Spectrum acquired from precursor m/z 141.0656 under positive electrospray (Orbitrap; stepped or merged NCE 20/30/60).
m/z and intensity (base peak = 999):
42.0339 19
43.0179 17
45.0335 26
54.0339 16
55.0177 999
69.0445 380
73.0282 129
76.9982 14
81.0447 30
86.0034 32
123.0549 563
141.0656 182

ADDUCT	[M+H]+
FORMULA	C6H8N2O2
SMILES	O=C(O)CCn1cccn1
